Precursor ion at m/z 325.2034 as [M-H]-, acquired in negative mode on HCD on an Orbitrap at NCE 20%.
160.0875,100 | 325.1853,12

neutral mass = 326.2107
formula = C19H26N4O
precursor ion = C19H25N4O-
fragments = 160.0875 C9H10N3-
smiles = CC(NC(=O)NC1CCC2CCCC2C1)c1nc2ccccc2[nH]1
